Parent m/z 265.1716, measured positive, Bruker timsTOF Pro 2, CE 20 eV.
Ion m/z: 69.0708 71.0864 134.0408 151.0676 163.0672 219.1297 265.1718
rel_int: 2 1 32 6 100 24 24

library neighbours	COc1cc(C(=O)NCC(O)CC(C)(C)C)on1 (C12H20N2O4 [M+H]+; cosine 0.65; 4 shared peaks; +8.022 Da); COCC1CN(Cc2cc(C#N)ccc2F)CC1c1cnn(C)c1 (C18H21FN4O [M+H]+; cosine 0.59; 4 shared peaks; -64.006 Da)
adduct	[M+H]+
formula	C15H21FN2O
fragments	219.1297 C13H16FN2+, 163.0672 C9H8FN2+, 151.0676 C8H8FN2+, 134.0408 C8H5FN+
neutral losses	C2H6O (ethanol) to 219.1297
smiles	CCOCC(NCc1cc(C#N)ccc1F)C(C)C
name	3-{[(1-ethoxy-3-methylbutan-2-yl)amino]methyl}-4-fluorobenzonitrile
